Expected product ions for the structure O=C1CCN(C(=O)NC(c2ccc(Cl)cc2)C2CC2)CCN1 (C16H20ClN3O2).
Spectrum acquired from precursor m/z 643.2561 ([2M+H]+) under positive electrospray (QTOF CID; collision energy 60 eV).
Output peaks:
<pre>
86.0598;0.04 C4H8NO+
99.0551;0.04 C4H7N2O+
115.0871;0.03 C5H11N2O+
125.0157;0.06 C7H6Cl+
129.0708;0.22 C10H9+
130.0782;0.33 C10H10+
165.0474;1.00 C10H10Cl+
</pre>
CCS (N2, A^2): 237.0
